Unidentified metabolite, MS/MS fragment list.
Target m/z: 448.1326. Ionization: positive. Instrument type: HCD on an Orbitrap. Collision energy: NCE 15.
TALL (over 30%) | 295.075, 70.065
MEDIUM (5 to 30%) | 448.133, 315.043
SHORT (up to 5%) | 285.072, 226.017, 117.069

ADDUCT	[M+H]+
FORMULA	C21H22FN3O5S
SMILES	Cc1ccc(NC(=O)C2CCCN2S(=O)(=O)c2cc3c(cc2C)NC(=O)CO3)cc1F
